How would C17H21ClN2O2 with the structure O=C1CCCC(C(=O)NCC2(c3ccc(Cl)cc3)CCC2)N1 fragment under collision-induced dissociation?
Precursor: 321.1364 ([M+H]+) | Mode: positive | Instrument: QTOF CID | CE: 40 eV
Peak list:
67.0542 22 C5H7+
70.0651 58 C4H8N+
98.0602 675 C5H8NO+
125.0156 999 C7H6Cl+
144.0937 25 C11H12+
179.0626 88 C11H12Cl+
Collision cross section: 169.3
